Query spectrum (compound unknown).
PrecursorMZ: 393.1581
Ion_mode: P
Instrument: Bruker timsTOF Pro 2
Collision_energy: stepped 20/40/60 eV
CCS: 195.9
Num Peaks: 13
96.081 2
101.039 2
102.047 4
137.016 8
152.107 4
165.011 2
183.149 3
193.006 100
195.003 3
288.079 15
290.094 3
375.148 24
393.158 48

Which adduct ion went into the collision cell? [M+H]+
So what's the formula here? C20H25ClN2O4
State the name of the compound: 1-(5-chloro-3-methyl-1-benzofuran-2-carbonyl)-4-[(morpholin-4-yl)methyl]piperidin-4-ol
Structure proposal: Cc1c(C(=O)N2CCC(O)(CN3CCOCC3)CC2)oc2ccc(Cl)cc12
